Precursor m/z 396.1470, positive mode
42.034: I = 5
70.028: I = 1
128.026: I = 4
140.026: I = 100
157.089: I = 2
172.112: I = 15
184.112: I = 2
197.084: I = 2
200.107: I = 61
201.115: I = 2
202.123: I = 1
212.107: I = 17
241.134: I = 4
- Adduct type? [M+H]+
- Neutral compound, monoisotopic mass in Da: 395.1401
- Possible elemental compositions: C11H20F2N9O3P (+0.6 ppm), C22H22ClN3O2 (-0.8 ppm), C13H26N5O5PS (+1.3 ppm), C17H23Cl2N7 (+1.3 ppm); 60 CHNOPSFCl formulas within 5 ppm
- Which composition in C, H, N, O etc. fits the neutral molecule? C22H22ClN3O2
- Precursor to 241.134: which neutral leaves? C7H6ClNO
- DBE: 13
- Enter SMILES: Cc1ccc2c(c1)c(=O)c1c(n2C)CCN(CC(=O)Nc2ccccc2Cl)C1
- Common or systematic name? N-(2-CHLOROPHENYL)-2-{5,8-DIMETHYL-10-OXO-1H,2H,3H,4H,5H,10H-BENZO[B]1,6-NAPHTHYRIDIN-2-YL}ACETAMIDE
- Instrument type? Orbitrap ID-X
- Which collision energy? NCE 60%
